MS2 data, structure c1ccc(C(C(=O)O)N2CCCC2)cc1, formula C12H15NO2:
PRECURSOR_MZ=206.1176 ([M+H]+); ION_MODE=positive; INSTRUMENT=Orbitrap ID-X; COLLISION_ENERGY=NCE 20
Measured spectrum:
dominant [> 30 %]: 206.1176	135.0441. intermediate [5–30 %]: 160.1121	72.0807	70.0650. minor [≤ 5 %]: 188.1069	107.0491.
